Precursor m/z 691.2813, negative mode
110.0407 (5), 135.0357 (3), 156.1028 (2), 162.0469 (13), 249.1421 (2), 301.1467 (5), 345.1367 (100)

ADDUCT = [2M-H]-
FORMULA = C17H19FN4O3
PRECURSOR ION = C34H37F2N8O6-
FRAGMENTS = 345.1367 C17H18FN4O3-, 162.0469 C8H5FN3-
SMILES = O=C(O)CCC1CCCCN1C(=O)c1cnn(-c2ccc(F)cc2)n1
INSTRUMENT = Bruker timsTOF Pro 2
COLLISION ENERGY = stepped 20/40/60 eV
CCS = 248.1
